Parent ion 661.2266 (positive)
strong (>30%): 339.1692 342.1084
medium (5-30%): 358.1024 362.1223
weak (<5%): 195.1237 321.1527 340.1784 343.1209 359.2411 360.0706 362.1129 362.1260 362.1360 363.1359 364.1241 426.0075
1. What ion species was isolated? [2M+Na]+
2. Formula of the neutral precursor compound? C16H13N7O
3. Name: 3-[(5-methylpyrazin-2-yl)methyl]-7-phenyl-3H,4H,7H-pyrazolo[3,4-d][1,2,3]triazin-4-one
4. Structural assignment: Cc1cnc(Cn2nnc3c(cnn3-c3ccccc3)c2=O)cn1
5. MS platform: Bruker timsTOF Pro 2
6. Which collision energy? 20/40/60 eV combined
7. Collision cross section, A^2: 258.4
